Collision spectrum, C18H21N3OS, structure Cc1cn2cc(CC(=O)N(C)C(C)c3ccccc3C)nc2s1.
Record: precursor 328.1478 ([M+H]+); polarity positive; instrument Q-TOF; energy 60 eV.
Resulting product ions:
strong (>30%): 151.033 91.055
medium (5-30%): 119.086 125.017 117.071 103.055 104.062 77.039 115.055
weak (<5%): 179.027 93.070 79.055
